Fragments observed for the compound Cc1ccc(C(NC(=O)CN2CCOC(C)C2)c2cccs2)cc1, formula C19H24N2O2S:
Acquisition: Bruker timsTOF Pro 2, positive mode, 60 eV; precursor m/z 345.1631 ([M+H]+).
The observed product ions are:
S (> 30 %): m/z 171.027 [C11H7S+], 172.035 [C11H8S+], 187.058 [C12H11S+]
M (5–30 %): m/z 128.062, 141.071, 142.078, 143.086, 147.027, 153.070, 154.078, 174.032, 185.043 [C12H9S+], 186.050 [C12H10S+]
W (≤ 5 %): m/z 115.055, 127.055, 152.062
Collision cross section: 190.7
